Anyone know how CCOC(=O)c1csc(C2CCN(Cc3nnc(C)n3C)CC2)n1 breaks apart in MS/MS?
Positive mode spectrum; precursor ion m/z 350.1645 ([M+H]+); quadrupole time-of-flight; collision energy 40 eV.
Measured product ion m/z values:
94.065(3) C6H8N+
96.081(100) C6H10N+
164.017(2) C8H6NOS+
182.027(38) C8H8NO2S+
196.043(2) C9H10NO2S+
207.059(6) C10H11N2OS+
210.059(45) C10H12NO2S+
225.070(5) C10H13N2O2S+
253.101(51) C12H17N2O2S+
